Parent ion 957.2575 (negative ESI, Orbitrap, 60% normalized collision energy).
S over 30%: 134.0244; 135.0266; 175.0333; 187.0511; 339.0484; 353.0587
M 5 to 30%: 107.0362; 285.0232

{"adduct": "[M+Cl]-", "neutral_mass": "922.2875", "precursor_ion": "C46H47Cl2N8O9S-", "formula": "C46H47ClN8O9S", "rdbe": "27", "groups": "amide, imide, aniline nitrogen, benzene ring, thiophene, aryl chloride", "smiles": "Cc1sc2c(c1C)C(c1ccc(Cl)cc1)=NC(CC(=O)Nc1ccc(OCCOCCOCCOCCNc3cccc4c3C(=O)N(C3CCC(=O)NC3=O)C4=O)cc1)c1nnc(C)n1-2"}
